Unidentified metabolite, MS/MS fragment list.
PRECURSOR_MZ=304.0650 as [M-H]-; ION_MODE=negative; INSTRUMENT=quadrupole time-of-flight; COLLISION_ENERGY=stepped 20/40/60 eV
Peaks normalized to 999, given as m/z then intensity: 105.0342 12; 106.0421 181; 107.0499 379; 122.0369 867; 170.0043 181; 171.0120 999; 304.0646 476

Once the [M-H]- adduct is accounted for, M = 304.0650 + 1.0073 = 305.0723 Da.
10 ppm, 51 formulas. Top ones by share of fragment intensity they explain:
C15H15NO4S +0.3 ppm, 100%
C13H9F2N5O2 -0.5 ppm, 100%
C8H15N7O2S2 -1.9 ppm, 100%
C15H12FNO5 +7.6 ppm, 100%
Fragments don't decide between C15H15NO4S and C13H9F2N5O2 here. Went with C15H15NO4S (+0.3 ppm, RDBE 9).
Assigned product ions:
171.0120 C7H7O3S-, loss of C8H7NO
170.0043 C7H6O3S-, loss of C8H8NO
107.0499 C7H7O-, loss of C8H7NO3S
106.0421 C7H6O-, loss of C8H8NO3S
Explained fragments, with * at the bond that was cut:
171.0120 *S(=O)(=O)c1cc(C)ccc1O
170.0043 *S(=O)(=O)c1cc(C)ccc1O
107.0499 *c1cc(C)ccc1O
106.0421 *c1cc(C)ccc1O
What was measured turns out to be Cc1ccc(O)c(S(=O)(=O)N2CCOc3ccccc32)c1, i.e. C15H15NO4S.
